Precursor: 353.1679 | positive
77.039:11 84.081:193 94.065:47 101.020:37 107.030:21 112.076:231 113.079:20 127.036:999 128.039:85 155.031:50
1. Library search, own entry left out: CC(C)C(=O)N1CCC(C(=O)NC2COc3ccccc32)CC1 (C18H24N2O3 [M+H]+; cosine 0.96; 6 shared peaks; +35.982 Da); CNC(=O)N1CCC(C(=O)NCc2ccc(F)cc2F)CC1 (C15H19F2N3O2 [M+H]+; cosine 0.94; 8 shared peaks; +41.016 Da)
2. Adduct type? [M+H]+
3. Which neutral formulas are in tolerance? C18H22F2N2O3 (+2.2 ppm), C13H22F6N2O2 (+5.9 ppm), C17H30ClFO2S (-9.3 ppm), C13H21ClN10 (-9.4 ppm); 57 CHNOPSFCl formulas within 10 ppm
4. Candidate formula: C18H22F2N2O3
5. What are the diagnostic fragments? 84.081 = tetrahydropyridinium (piperidine type)
6. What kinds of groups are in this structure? amide, benzene ring, piperidine, aryl fluoride
7. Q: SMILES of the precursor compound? CCCC(=O)N1CCC(C(=O)NC2COc3cc(F)cc(F)c32)CC1
8. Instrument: Bruker timsTOF Pro 2
9. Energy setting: 60 eV
10. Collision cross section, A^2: 182.7
